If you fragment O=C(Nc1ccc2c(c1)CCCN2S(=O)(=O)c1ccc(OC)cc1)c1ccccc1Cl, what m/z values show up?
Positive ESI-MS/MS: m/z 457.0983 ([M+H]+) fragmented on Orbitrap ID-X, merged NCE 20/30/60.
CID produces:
457.098 = 4 [C23H22ClN2O4S+]
397.000 = 2
286.086 = 19
285.079 = 96 [C16H14ClN2O+]
148.075 = 3 [C9H10NO+]
147.091 = 10 [C9H11N2+]
145.076 = 3 [C9H9N2+]
138.994 = 100 [C7H4ClO+]
130.065 = 9 [C9H8N+]
